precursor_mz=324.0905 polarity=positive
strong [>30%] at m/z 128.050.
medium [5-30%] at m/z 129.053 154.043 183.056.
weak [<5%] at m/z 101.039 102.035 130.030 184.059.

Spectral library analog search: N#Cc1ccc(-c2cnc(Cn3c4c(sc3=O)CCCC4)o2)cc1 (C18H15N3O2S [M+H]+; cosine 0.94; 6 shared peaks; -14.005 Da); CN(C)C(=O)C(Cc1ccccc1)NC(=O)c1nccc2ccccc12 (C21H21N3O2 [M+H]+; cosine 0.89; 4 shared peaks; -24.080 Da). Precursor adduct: [M+H]+. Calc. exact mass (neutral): 323.0825. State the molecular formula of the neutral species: C18H14ClN3O. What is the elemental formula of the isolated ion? C18H15ClN3O+. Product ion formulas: 183.056 C11H7N2O+, 154.043 C8H9ClN+, 128.050 C9H6N+. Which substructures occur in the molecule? aniline nitrogen, nitrile, benzene ring, aryl chloride. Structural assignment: Cc1ccc(NCc2ncc(-c3ccc(C#N)cc3)o2)c(Cl)c1. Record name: 4-(2-{[(2-chloro-4-methylphenyl)amino]methyl}-1,3-oxazol-5-yl)benzonitrile. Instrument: Bruker timsTOF Pro 2. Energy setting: 40 eV. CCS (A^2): 184.4.
